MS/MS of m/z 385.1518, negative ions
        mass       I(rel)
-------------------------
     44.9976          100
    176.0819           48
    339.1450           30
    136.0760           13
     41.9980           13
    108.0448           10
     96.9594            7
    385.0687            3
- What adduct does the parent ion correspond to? [M+HCOO]-
- Computed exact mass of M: 340.1535
- Determine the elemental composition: C18H20N4O3
- MS2 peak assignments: 339.1450 C18H19N4O3-, 41.9980 CNO-
- Which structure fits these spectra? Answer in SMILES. CCOc1ccccc1NC(=O)NCc1ccc(-c2ccnn2C)o1
- Instrument: Orbitrap ID-X
- CE: NCE 20
